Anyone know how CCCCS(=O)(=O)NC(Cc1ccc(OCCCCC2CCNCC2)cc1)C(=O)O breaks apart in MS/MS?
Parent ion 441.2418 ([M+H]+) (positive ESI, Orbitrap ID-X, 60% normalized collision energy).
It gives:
44.049=18 <C2H6N+>, 56.049=34 <C3H6N+>, 69.070=20 <C5H9+>, 82.065=22 <C5H8N+>, 84.081=42 <C5H10N+>, 98.096=53 <C6H12N+>, 112.112=25 <C7H14N+>, 126.127=38 <C8H16N+>, 135.068=20 <C8H9NO+>, 138.127=18 <C9H16N+>, 140.143=100 <C9H18N+>, 276.195=48 <C17H26NO2+>.
